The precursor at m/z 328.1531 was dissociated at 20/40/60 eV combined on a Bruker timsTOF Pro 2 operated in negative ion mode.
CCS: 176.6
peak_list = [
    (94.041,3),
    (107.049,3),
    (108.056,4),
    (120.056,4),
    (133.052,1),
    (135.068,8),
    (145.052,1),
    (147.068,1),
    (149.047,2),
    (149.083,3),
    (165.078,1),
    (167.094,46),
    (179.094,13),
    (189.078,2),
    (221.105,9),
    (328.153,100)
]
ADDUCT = [M-H]-
NEUTRAL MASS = 329.1600
FORMULA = C15H19N7O2
FRAGMENTS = 221.105 C10H13N4O2-, 179.094 C8H11N4O-, 167.094 C7H11N4O-, 135.068 C6H7N4-, 108.056 C5H6N3-
RDBE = 10
GROUPS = methoxy; tertiary amine; pyrrolidine; pyrazole
SMILES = Cn1cc(-c2cc(CN3CC(OC)C(c4c[nH]nn4)C3)on2)cn1
